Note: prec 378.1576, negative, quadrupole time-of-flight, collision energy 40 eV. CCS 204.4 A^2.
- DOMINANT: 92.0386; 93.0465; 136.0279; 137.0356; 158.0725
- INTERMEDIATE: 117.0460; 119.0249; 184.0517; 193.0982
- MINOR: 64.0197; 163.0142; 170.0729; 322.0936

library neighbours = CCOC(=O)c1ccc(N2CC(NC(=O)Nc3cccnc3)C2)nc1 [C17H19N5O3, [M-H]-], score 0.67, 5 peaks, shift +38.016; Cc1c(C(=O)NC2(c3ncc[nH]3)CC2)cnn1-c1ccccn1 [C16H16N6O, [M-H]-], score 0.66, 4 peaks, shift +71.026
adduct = [M-H]-
candidate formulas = C20H21N5O3 (+1.2 ppm), C15H30ClF3NO2P (-1.6 ppm), C11H27ClFN5O6 (+3.9 ppm), C9H27Cl2N9O3 (+9.2 ppm), C16H25N7S2 (+9.5 ppm); 77 CHNOPSFCl formulas within 10 ppm
formula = C20H21N5O3
fragments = 193.0982 C10H13N2O2-; 184.0517 C10H6N3O-; 170.0729 C10H8N3-; 158.0725 C9H8N3-; 137.0356 C6H5N2O2-; 119.0249 C6H3N2O-; 93.0465 C5H5N2-; 92.0386 C5H4N2-
name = tert-butyl 5-[5-methyl-1-(pyridin-2-yl)-1H-pyrazole-4-amido]pyridine-3-carboxylate
smiles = Cc1c(C(=O)Nc2cncc(C(=O)OC(C)(C)C)c2)cnn1-c1ccccn1
